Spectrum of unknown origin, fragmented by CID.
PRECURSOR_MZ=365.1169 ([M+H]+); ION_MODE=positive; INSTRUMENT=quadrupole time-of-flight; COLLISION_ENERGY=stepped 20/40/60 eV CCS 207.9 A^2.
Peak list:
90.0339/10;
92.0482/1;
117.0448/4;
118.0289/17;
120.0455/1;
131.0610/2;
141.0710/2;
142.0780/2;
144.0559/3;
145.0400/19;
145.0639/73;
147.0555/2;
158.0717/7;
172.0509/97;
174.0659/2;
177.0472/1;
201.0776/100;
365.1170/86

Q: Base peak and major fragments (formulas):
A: 201.0776 C10H9N4O+, 172.0509 C9H6N3O+, 145.0639 C10H9O+, 118.0289 C7H4NO+, 90.0339 C6H4N+
Q: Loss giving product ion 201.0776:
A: C10H9Cl
Q: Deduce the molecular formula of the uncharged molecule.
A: C20H17ClN4O
Q: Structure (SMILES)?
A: O=C(c1ccc(-n2cncn2)cc1)N1CC=C(c2cccc(Cl)c2)CC1
